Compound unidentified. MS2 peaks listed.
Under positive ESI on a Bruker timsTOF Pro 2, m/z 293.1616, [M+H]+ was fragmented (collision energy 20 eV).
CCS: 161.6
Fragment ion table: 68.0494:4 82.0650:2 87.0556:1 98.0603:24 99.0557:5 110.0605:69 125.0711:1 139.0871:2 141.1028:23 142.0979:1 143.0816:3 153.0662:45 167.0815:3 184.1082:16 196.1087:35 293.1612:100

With [M+H]+ as the ion type, we get M = 293.1616 - 1.0073 = 292.1543.
My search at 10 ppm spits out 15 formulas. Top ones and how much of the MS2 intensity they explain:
C11H21FN4O4 -1.2 ppm, 65%
C14H20N4O3 +2.7 ppm, 100%
C9H21ClN8O +5.6 ppm, 99%
C8H21N8O2P +6.2 ppm, 100%
Coverage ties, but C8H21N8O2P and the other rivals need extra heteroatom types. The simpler C14H20N4O3 is right (+2.7 ppm; RDBE 7).
Going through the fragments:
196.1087 C9H14N3O2+, loss of C5H7NO
184.1082 C8H14N3O2+, loss of C6H7NO
153.0662 C7H9N2O2+, loss of C7H12N2O
141.1028 C7H13N2O+, loss of C7H8N2O2
110.0605 C6H8NO+, loss of C8H13N3O2
99.0557 C4H7N2O+, loss of C10H14N2O2
98.0603 C5H8NO+, loss of C9H13N3O2
68.0494 C4H6N+, loss of C10H15N3O3
Structural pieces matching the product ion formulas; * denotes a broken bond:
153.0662 *C(=O)NCc1c(C)noc1C
141.1028 *N(C)Cc1c(C)noc1C
99.0557 *CNC(=O)N(C)C*
Answer: C14H20N4O3, Cc1noc(C)c1CNC(=O)N(C)Cc1c(C)noc1C
